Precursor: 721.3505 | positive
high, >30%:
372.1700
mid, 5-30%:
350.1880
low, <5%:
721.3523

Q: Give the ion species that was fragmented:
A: [2M+Na]+
Q: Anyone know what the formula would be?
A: C18H24FN3O3
Q: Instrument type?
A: Bruker timsTOF Pro 2
Q: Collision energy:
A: 20 eV
Q: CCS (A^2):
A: 259.6
